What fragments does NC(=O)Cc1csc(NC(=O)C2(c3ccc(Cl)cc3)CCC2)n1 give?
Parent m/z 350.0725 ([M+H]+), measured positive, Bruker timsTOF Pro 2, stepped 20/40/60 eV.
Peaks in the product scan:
strong (>30%): 125.0157 129.0703 130.0781 137.0158 165.0473 350.0726
medium (5-30%): 102.0466 113.0172 158.0389 305.0512
Collision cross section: 182.4
